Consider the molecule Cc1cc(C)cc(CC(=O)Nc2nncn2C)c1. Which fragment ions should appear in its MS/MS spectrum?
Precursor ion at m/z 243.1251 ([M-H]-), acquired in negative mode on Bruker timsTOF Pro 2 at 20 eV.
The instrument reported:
strong (>30%): 97.0521 [C3H5N4-] 119.0862 [C9H11-] 145.0662 [C10H9O-] 243.1259 [C13H15N4O-]
weak (<5%): 123.0309 [C4H3N4O-]
Collision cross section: 164.3
